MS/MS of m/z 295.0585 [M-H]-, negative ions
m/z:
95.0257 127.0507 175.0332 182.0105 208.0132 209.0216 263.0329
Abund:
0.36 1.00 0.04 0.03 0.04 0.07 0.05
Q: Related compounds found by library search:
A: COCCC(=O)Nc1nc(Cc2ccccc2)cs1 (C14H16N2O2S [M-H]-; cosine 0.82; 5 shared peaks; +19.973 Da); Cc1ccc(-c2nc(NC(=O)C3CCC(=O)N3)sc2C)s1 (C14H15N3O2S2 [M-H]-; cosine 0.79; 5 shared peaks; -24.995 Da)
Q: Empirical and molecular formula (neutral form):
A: C13H16N2O2S2
Q: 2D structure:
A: COCCC(=O)Nc1nc(-c2ccc(C)s2)c(C)s1
Q: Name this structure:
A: 3-methoxy-N-[5-methyl-4-(5-methylthiophen-2-yl)-1,3-thiazol-2-yl]propanamide
Q: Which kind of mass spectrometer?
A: Bruker timsTOF Pro 2
Q: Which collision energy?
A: 40 eV
Q: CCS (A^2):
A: 174.6
